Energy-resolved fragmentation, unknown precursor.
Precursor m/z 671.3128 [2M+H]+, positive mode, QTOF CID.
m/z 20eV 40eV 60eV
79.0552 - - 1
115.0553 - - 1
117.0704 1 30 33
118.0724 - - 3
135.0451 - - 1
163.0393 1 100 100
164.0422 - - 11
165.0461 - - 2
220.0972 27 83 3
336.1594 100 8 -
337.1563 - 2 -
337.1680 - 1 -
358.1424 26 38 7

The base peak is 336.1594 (C21H22NO3+) when the collision energy is low and 163.0393 (C9H7O3+) when it is high.
{"formula": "C21H21NO3", "smiles": "c1cccc2c1C(N(C(=O)c1cccc(CC(=O)O)c1)C1CC1)CC2"}
